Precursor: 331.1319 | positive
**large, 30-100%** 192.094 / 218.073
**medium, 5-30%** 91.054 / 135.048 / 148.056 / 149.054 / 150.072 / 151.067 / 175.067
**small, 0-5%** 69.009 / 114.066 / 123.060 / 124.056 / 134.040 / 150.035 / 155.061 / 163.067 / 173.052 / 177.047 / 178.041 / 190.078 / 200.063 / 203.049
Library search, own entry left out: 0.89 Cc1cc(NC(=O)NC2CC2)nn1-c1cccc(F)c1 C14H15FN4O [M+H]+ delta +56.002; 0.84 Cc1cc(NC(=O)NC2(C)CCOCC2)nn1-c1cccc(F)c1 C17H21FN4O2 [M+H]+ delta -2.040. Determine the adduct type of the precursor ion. [M+H]+. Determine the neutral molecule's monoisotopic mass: 330.1241. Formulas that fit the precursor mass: C15H15FN6O2 (+1.7 ppm), C9H17F3N6O4 (-5.2 ppm), C10H21F2N4O4P (-6.7 ppm); 64 CHNOPSFCl formulas within 10 ppm. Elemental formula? C15H15FN6O2. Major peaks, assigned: 218.073 C11H9FN3O+; 192.094 C10H11FN3+; 175.067 C10H8FN2+. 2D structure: c1(CNC(=O)Nc2cc(C)n(-c3cccc(F)c3)n2)noc(C)n1. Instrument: Bruker timsTOF Pro 2. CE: 40 eV. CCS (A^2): 180.0.
